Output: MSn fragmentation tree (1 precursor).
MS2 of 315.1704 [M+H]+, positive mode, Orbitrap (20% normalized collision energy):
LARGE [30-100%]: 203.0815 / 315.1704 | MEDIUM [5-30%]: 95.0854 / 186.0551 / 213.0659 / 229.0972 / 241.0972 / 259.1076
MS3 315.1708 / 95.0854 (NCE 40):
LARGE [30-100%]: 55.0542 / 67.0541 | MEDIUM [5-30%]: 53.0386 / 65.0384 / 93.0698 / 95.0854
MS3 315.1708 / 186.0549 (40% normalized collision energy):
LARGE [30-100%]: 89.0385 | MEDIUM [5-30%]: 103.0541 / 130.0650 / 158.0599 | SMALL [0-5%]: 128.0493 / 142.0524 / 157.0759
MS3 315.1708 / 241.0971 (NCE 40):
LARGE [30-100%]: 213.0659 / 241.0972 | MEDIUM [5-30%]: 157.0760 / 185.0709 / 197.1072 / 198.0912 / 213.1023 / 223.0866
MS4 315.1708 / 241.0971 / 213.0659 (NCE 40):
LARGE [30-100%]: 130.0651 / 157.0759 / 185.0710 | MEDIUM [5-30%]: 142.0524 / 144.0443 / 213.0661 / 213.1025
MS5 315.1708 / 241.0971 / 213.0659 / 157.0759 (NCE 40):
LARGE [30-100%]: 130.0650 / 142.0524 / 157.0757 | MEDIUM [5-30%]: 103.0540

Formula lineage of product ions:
C18H23N2O3+, minus C11H12N2O3 gives C7H11+
C18H23N2O3+, minus C7H15NO gives C11H8NO2+
C18H23N2O3+, minus C4H10O gives C14H13N2O2+, minus C2H4 gives C12H9N2O2+, minus C2O2 gives C10H9N2+
Which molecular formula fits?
C18H22N2O3
Canonical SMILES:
Cn1c(=O)cc(C(=O)NC2CCOC(C)(C)C2)c2ccccc21
